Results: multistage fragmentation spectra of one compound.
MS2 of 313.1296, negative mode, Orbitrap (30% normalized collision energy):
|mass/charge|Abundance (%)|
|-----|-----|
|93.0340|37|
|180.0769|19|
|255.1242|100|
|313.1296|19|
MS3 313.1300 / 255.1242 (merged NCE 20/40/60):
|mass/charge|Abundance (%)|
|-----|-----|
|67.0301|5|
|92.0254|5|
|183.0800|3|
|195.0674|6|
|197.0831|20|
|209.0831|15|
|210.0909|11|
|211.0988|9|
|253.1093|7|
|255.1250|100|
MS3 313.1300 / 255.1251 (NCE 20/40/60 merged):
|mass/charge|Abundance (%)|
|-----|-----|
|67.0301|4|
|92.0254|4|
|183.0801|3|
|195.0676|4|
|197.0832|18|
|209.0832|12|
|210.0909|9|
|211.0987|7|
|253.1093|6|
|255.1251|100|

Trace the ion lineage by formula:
C16H17N4O3-, minus C2H2O2 gives C14H15N4O-
C16H17N4O3-, minus C2H2O2 gives C14H15N4O-
ADDUCT	[M-H]-
FORMULA	C16H18N4O3
SMILES	O=C(COc1ccccc1)Nc1cnc(N2CCOCC2)nc1
NAME	N-[2-(MORPHOLIN-4-YL)PYRIMIDIN-5-YL]-2-PHENOXYACETAMIDE
